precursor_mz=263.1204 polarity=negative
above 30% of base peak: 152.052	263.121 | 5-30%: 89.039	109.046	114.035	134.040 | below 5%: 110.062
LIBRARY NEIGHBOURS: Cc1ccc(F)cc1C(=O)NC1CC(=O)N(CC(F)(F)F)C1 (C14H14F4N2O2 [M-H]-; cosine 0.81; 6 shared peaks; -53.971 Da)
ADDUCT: [M-H]-
NEUTRAL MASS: 264.1274
FORMULA: C14H17FN2O2
FRAGMENTS: 152.052 C8H7FNO-, 134.040 C8H5FN-, 114.035 C8H4N-, 109.046 C7H6F-, 89.039 C7H5-
GROUPS: amide; lactam; benzene ring; aryl fluoride
SMILES: N1(CC)CC(NC(=O)c2ccc(C)c(F)c2)CC1=O
NAME: N-(1-ethyl-5-oxopyrrolidin-3-yl)-3-fluoro-4-methylbenzamide
INSTRUMENT: Bruker timsTOF Pro 2
COLLISION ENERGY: stepped 20/40/60 eV
CCS: 166.2
